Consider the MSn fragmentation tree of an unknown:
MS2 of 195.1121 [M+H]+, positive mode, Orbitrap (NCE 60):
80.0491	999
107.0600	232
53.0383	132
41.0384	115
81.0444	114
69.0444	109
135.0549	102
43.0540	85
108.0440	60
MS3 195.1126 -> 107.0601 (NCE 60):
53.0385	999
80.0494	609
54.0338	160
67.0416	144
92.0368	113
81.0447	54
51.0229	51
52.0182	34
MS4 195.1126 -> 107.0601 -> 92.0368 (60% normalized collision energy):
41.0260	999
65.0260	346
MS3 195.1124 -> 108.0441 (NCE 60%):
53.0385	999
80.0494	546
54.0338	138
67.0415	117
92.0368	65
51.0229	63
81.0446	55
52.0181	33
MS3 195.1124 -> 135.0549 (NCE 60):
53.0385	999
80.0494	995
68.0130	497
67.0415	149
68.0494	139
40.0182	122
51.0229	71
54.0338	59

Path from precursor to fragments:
C10H15N2O2+ -(C4H8O2)-> C6H7N2+ -(CH3)-> C5H4N2+
C10H15N2O2+ -(C3H8O)-> C7H7N2O+
What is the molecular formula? C10H14N2O2. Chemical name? 5-cyclopropyl-1-(propan-2-yl)-1H-pyrazole-4-carboxylic acid. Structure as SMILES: CC(C)n1ncc(C(=O)O)c1C1CC1.
